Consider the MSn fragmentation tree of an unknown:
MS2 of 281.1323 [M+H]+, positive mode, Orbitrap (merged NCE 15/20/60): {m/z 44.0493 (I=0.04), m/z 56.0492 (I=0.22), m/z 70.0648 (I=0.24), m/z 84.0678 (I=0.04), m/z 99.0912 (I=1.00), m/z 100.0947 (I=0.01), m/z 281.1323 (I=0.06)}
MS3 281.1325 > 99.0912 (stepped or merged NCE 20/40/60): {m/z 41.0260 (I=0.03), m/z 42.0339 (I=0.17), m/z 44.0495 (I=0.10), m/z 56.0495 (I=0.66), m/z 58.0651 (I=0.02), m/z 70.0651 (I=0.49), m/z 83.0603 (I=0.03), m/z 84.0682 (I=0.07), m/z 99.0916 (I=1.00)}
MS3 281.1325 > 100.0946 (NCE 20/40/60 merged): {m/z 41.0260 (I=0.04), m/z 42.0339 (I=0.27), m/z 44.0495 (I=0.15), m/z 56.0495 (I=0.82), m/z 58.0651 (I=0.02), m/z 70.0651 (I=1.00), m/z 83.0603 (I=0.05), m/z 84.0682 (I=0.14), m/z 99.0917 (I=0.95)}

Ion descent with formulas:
C12H15F2N6+ -(C7H4F2N4)-> C5H11N2+
Formula: C12H14F2N6
Smiles: Fc1ccc(-n2nnnc2CN2CCNCC2)cc1F
